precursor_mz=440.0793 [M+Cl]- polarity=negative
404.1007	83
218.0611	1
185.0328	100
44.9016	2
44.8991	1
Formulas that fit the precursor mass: C20H15F4N3O2 (-0.3 ppm), C14H21Cl2F4N5 (-2.8 ppm), C17H17ClFN7O2 (-4.3 ppm), C18H20F4NO3P (-4.4 ppm); 83 CHNOPSFCl formulas within 5 ppm. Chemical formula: C20H15F4N3O2. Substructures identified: amide, alcohol, nitrile, benzene ring, indole, trifluoromethyl, aryl fluoride. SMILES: CC(O)(Cn1ccc2cc(F)ccc21)C(=O)Nc1ccc(C#N)c(C(F)(F)F)c1. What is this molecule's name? (R)-UT-155. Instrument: Orbitrap ID-X. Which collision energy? NCE 15/20/60 merged.
